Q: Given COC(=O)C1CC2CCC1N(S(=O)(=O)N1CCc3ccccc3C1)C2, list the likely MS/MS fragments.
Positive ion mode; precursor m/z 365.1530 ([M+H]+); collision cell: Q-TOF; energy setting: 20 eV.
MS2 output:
204.069 [46] C8H14NO3S+
225.070 [3]
232.064 [77] C9H14NO4S+
253.171 [8]
305.133 [9] C16H21N2O2S+
333.127 [100] C17H21N2O3S+
365.153 [94] C18H25N2O4S+
